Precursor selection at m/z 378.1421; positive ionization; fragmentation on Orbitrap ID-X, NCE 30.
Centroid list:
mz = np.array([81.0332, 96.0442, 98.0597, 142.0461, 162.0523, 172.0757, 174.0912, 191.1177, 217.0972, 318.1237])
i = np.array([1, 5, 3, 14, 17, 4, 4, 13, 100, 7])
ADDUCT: [M+H]+
FORMULA: C19H18F3N3O2
RDBE: 11
GROUPS: lactam, urea, benzene ring, trifluoromethyl
SMILES: O=C(NCC1CC(=O)N(c2ccccc2)C1)Nc1ccccc1C(F)(F)F
